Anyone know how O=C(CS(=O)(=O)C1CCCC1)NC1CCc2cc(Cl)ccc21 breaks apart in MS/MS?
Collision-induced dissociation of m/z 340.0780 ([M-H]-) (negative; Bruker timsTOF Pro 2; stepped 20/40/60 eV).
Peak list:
78.9865   100 (CH3O2S-),
147.0488   100 (C6H11O2S-),
340.0784   94 (C16H19ClNO3S-),
63.9632   21 (O2S-),
208.0527   6 (C11H11ClNO-),
133.0326   4 (C5H9O2S-),
149.0159   4 (C9H6Cl-)
Collision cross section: 180.8
